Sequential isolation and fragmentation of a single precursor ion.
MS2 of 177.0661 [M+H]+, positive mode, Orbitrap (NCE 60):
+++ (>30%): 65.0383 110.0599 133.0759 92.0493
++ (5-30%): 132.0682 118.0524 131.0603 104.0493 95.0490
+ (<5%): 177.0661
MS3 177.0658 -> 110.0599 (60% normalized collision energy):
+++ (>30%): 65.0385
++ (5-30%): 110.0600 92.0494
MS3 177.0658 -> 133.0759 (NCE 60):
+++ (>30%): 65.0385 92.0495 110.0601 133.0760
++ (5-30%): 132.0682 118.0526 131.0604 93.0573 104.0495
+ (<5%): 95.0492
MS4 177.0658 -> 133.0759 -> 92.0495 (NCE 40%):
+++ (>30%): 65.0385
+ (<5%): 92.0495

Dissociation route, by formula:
C9H9N2O2+ -(CO2)-> C8H9N2+ -(C2H3N)-> C6H6N+
Question: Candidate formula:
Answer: C9H8N2O2
Question: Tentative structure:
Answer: Cc1ccc2ncc(C(=O)O)n2c1
